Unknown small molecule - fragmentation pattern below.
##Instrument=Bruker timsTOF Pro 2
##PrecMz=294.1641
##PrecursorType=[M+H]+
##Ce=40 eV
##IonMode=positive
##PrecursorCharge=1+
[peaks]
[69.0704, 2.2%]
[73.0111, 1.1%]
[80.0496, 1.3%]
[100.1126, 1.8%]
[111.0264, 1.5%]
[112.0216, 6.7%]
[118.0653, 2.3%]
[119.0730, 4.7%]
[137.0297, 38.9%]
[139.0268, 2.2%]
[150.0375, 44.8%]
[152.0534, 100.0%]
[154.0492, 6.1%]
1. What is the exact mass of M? 293.1562
2. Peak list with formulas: 152.0534 C8H10NS+, 150.0375 C8H8NS+, 137.0297 C7H7NS+
3. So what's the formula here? C15H23N3OS
4. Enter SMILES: Cc1csc(C(NC(=O)N(C)CC2CCC2)C2CC2)n1
